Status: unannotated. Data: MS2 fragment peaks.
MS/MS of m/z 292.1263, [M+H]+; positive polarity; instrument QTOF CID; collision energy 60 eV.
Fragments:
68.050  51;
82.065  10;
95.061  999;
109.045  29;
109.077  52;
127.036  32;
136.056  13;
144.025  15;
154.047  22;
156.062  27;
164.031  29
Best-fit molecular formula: C15H15F2N3O
SMILES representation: Cn1cc(CCC(=O)N2CCc3c(F)ccc(F)c32)cn1
